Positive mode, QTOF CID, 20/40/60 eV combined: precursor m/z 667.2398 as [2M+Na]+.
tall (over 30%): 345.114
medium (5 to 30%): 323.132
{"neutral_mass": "322.1241", "formula": "C15H16F2N4O2", "precursor_ion": "C30H32F4N8NaO4+"}
